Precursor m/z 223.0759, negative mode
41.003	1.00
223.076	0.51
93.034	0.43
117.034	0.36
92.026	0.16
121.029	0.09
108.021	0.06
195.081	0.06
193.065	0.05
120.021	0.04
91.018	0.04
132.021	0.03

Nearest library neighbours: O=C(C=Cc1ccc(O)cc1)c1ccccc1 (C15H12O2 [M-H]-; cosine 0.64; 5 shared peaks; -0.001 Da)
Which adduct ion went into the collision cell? [M-H]-
Candidate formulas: C5H10F2N6O2 (-0.7 ppm), C15H12O2 (-2.5 ppm), C10H12F4O (+3.3 ppm), C7H14ClFN4O (-3.8 ppm); 8 CHNOPSFCl formulas within 5 ppm
Formula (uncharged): C15H12O2
What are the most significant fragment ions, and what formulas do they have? 195.081 C14H11O-; 121.029 C7H5O2-; 120.021 C7H4O2-; 117.034 C8H5O-; 93.034 C6H5O-; 92.026 C6H4O-; 91.018 C6H3O-
Neutral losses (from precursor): CO (carbon monoxide) to 195.081
What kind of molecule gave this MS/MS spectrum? Linear 1,3-diarylpropanoids / Chalcones and dihydrochalcones
What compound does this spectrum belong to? 4'-Hydroxychalcone
Top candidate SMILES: O=C(C=Cc1ccccc1)c1ccc(O)cc1
Which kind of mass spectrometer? Orbitrap ID-X
Collision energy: 45% (normalized)
